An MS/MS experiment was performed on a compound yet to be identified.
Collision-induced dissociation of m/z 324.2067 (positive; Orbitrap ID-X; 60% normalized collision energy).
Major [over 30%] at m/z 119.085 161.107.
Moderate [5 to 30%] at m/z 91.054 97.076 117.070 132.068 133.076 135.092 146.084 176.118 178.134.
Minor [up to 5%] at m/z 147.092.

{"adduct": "[M+H]+", "neutral_mass": "323.1998", "precursor_ion": "C20H26N3O+", "fragments": "178.134 C10H16N3+; 176.118 C10H14N3+; 161.107 C10H13N2+; 146.084 C9H10N2+; 133.076 C8H9N2+; 119.085 C9H11+; 117.070 C9H9+; 91.054 C7H7+", "diagnostic_ions": "91.054 = benzyl/tropylium", "formula": "C20H25N3O", "rdbe": "10", "groups": "amide; benzene ring; piperidine; pyrimidine", "smiles": "CCc1ccc(CC(=O)N2CCC(c3nccc(C)n3)CC2)cc1"}
